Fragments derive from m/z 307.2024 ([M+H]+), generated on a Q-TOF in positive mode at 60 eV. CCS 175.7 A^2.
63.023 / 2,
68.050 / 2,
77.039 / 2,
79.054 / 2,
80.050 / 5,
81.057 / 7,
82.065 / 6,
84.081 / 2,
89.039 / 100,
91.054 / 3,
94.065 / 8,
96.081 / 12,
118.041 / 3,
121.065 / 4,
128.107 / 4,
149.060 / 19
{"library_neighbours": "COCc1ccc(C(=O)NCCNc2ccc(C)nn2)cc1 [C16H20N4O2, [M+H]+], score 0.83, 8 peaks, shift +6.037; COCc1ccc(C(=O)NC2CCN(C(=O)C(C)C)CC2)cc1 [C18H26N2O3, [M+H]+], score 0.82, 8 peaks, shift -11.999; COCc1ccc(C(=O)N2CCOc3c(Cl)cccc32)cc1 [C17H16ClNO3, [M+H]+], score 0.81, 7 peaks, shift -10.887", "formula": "C17H26N2O3", "fragments": "149.060 C9H9O2+; 128.107 C7H14NO+; 96.081 C6H10N+; 94.065 C6H8N+; 89.039 C7H5+; 82.065 C5H8N+; 81.057 C5H7N+; 80.050 C5H6N+", "groups": "amide; methoxy; tertiary amine; benzene ring; pyrrolidine", "smiles": "COCc1ccc(C(=O)N(C)CC2CC(OC)CN2C)cc1"}
